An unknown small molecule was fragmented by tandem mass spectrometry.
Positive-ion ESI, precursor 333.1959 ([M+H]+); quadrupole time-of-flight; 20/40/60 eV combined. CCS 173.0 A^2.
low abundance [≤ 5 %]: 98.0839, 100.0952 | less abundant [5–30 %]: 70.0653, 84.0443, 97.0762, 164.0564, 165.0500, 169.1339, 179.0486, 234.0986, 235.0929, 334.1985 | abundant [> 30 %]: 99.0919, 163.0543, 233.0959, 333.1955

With [M+H]+ as the ion type, we get M = 333.1959 - 1.0073 = 332.1886.
Accurate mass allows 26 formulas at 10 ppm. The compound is C14H28N4O3S (+1.2 ppm, 3 rings plus double bonds).
Main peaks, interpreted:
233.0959 C9H17N2O3S+, loss of C5H12N2
169.1339 C9H17N2O+, loss of C5H12N2O2S
99.0919 C5H11N2+, loss of C9H18N2O3S
97.0762 C5H9N2+, loss of C9H20N2O3S
70.0653 C4H8N+, loss of C10H21N3O3S
Structural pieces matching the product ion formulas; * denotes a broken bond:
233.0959 *S(=O)(=O)N1CCC(N2CCOCC2)CC1
169.1339 *N1CCC(N2CCOCC2)CC1
99.0919 *N1CCN(C)CC1
97.0762 *N1CCN(C)CC1
Correct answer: CN1CCN(S(=O)(=O)N2CCC(N3CCOCC3)CC2)CC1 with formula C14H28N4O3S
